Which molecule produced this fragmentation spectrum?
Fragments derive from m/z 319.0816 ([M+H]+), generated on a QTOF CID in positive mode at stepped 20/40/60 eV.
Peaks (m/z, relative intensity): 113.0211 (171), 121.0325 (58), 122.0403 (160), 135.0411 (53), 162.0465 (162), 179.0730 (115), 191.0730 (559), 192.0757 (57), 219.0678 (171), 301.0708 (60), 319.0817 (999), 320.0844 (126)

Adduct [M+H]+ -> M = 319.0816 - 1.0073 = 318.0743 Da
Taking C12H10F4N4O2 from the 80 candidates at 10 ppm (+1.1 ppm error, RDBE 8).
Fragment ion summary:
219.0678 C10H8FN4O+, loss of C2H3F3O
191.0730 C9H8FN4+, loss of C3H3F3O2
179.0730 C8H8FN4+, loss of C4H3F3O2
162.0465 C8H5FN3+, loss of C4H6F3NO2
113.0211 C3H4F3O+, loss of C9H7FN4O
Structural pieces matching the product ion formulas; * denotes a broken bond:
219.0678 *CC(=O)Nc1nc(-c2ccccc2F)n[nH]1
179.0730 *Nc1nc(-c2ccccc2F)n[nH]1
162.0465 *c1nc(-c2ccccc2F)n[nH]1
113.0211 *COCC(F)(F)F
Identified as O=C(COCC(F)(F)F)Nc1nc(-c2ccccc2F)n[nH]1 (molecular formula C12H10F4N4O2).
